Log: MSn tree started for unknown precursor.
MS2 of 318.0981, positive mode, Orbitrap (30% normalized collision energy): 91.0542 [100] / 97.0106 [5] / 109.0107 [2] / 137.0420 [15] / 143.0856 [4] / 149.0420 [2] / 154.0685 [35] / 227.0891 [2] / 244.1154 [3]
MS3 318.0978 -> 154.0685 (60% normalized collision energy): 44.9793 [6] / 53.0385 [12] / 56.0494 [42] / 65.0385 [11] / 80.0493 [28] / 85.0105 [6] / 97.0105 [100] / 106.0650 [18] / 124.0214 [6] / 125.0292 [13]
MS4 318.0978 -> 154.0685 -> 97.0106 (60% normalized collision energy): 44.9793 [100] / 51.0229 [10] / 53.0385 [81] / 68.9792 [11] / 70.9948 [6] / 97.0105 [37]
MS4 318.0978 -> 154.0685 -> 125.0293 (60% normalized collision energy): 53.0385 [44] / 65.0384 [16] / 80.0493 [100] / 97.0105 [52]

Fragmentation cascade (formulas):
C17H20NOS2+ -(C9H8OS)-> C8H12NS+ -(C3H7N)-> C5H5S+
C17H20NOS2+ -(C9H8OS)-> C8H12NS+ -(C2H5)-> C6H7NS+
- which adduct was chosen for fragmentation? [M+H]+
- From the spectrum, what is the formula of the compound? C17H19NOS2
- Enter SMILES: O=C(CSCc1ccccc1)NCC1(c2ccsc2)CC1
